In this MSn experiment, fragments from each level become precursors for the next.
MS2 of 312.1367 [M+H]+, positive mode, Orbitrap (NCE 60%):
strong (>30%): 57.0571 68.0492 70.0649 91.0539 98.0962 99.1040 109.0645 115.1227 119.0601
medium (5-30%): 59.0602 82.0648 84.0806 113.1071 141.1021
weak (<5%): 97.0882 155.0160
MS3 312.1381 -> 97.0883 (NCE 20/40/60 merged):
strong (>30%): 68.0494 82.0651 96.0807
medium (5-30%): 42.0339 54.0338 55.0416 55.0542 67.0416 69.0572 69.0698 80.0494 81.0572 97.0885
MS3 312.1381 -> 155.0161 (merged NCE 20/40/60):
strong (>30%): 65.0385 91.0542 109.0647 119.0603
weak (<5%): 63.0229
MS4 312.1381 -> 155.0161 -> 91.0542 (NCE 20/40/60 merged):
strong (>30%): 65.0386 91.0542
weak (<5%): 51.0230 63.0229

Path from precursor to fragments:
C14H22N3O3S+ -(C8H11N2O3S)-> C6H11N+
C14H22N3O3S+ -(C7H15N3O)-> C7H7O2S+ -(O2S)-> C7H7+
Formula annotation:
C14H21N3O3S
Compound:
tolazamide
Compound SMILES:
Cc1ccc(S(=O)(=O)NC(=O)NN2CCCCCC2)cc1
